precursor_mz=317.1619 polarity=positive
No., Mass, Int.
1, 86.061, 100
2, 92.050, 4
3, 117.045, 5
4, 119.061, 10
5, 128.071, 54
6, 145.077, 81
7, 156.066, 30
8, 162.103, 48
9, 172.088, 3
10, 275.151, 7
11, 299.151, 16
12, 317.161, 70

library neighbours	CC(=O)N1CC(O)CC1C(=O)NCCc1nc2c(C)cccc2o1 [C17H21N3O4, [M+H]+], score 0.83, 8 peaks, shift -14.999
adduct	[M+H]+
formula	C16H20N4O3
fragments	162.103 C9H12N3+; 156.066 C7H10NO3+; 145.077 C9H9N2+; 128.071 C6H10NO2+; 86.061 C4H8NO+
smiles	CC(=O)N1CCOCC1C(=O)NCc1cn2c(C)cccc2n1
instrument	Bruker timsTOF Pro 2
collision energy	stepped 20/40/60 eV
ccs	171.1
